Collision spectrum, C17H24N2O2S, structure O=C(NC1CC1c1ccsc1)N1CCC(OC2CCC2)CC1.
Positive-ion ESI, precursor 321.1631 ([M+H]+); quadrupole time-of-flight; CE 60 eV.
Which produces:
77.0395   196 "C6H5+", 79.0550   431 "C6H7+", 82.0659   98 "C5H8N+", 84.0817   924 "C5H10N+", 96.0811   66 "C6H10N+", 97.0113   515 "C5H5S+", 110.0973   103 "C7H12N+", 123.0269   1000 "C7H7S+"
